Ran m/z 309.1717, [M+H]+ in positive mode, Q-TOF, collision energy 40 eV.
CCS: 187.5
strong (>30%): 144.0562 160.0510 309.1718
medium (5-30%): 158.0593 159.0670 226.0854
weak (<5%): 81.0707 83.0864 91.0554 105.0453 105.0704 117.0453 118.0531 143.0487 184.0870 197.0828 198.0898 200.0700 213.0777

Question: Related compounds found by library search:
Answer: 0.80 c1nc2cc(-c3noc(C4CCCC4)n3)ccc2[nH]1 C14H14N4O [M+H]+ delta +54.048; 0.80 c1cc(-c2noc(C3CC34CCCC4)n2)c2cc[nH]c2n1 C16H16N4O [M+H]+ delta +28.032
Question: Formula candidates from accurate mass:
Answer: C18H20N4O (+2.3 ppm), C10H21F5N4O (+2.8 ppm), C12H22F2N4O3 (-5.1 ppm), C11H25N4O4P (+10.0 ppm); 25 CHNOPSFCl formulas within 10 ppm
Question: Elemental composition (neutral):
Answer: C18H20N4O
Question: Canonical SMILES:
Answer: c1cc(-c2noc(C3CC3C3CCCCC3)n2)c2cc[nH]c2n1
Question: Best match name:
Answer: 5-(2-cyclohexylcyclopropyl)-3-{1H-pyrrolo[2,3-b]pyridin-4-yl}-1,2,4-oxadiazole
